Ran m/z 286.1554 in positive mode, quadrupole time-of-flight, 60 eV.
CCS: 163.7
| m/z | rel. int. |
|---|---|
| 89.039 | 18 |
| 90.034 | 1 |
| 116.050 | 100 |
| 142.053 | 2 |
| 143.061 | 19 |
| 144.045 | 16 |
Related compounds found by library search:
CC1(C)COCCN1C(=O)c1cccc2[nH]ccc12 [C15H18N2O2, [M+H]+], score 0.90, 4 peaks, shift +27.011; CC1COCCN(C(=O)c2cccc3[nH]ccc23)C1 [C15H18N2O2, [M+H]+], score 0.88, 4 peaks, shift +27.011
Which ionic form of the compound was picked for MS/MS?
[M+H]+
Calc. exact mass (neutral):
285.1477
Candidate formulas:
C16H19N3O2 (+1.4 ppm), C13H20FN3O3 (-2.6 ppm), C9H24FN5S2 (+8.4 ppm); 22 CHNOPSFCl formulas within 10 ppm
What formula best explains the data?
C16H19N3O2
Report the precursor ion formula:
C16H20N3O2+
Inferred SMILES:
CC(C)C1C(=O)NCCN1C(=O)c1cccc2cc[nH]c12
